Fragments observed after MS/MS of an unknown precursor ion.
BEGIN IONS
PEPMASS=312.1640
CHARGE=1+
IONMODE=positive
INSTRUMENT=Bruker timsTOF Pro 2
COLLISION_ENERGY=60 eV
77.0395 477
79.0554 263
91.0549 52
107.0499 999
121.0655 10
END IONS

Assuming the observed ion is [M+H]+, M is 312.1640 - 1.0073 = 311.1567 Da.
How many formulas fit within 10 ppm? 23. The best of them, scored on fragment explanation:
C11H20F3N5O2 -0.6 ppm, 100%
C16H23ClFN3 +0.9 ppm, 100%
C16H25NO3S +3.9 ppm, 100%
C13H21N5O4 -8.5 ppm, 100%
Product-ion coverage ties C16H25NO3S with C13H21N5O4; formula assigned as C16H25NO3S (+3.9 ppm, RDBE 5).
Main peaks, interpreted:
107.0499 C7H7O+, loss of C9H19NO2S
91.0549 C7H7+, loss of C9H19NO3S; benzyl/tropylium
79.0554 C6H7+, loss of C10H19NO3S
77.0395 C6H5+, loss of C10H21NO3S; phenyl
Product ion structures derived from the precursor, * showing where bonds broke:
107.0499 *Cc1ccccc1O*
91.0549 *Cc1ccccc1*
79.0554 *c1ccccc1*
77.0395 *c1ccccc1*
What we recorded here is 3-[ethyl({[2-(propan-2-yloxy)phenyl]methyl})amino]-1lambda6-thiolane-1,1-dione, with formula C16H25NO3S and SMILES CCN(Cc1ccccc1OC(C)C)C1CCS(=O)(=O)C1.
